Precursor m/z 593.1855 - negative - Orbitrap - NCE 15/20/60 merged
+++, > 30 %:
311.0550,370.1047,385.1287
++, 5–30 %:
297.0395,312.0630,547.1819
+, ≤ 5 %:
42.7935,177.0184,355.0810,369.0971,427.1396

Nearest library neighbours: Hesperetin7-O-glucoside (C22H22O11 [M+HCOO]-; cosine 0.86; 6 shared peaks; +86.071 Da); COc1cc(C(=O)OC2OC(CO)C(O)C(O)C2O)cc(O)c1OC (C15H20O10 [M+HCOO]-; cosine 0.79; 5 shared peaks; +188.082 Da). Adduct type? [M+HCOO]-. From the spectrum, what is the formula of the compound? C27H32O12. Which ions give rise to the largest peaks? 547.1819 C27H31O12-; 385.1287 C21H21O7-; 370.1047 C20H18O7-; 312.0630 C17H12O6-; 311.0550 C17H11O6-. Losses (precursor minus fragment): CH2O2 (formic acid from the adduct) to 547.1819. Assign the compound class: Phenylpropanoids and polyketides / Flavonoids. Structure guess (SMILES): COc1ccc(-c2oc3c(CCC(C)(C)O)c(OC4OC(CO)C(O)C(O)C4O)cc(O)c3c(=O)c2O)cc1. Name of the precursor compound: Maohuoside A.
